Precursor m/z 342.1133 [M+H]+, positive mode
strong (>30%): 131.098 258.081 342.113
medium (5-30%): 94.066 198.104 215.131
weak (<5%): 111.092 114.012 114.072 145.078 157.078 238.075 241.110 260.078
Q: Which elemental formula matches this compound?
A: C14H17ClFN5O2
Q: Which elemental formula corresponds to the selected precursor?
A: C14H18ClFN5O2+
Q: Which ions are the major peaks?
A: 258.081 C11H14ClFN3O+, 215.131 C9H16FN4O+, 131.098 C6H12FN2+
Q: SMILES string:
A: [nH]1cc(Cl)cc1C(=O)NCC1CC(F)CN1Cc1noc(C)n1
Q: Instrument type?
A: Bruker timsTOF Pro 2
Q: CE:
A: 20 eV
Q: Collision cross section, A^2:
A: 178.6
